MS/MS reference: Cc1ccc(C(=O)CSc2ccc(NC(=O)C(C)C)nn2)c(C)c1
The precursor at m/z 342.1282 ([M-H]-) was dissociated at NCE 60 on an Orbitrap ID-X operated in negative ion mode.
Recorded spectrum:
Ion m/z	INTENSITY
57.975	7
96.999	7
138.012	8
139.020	7
151.992	100
209.063	6
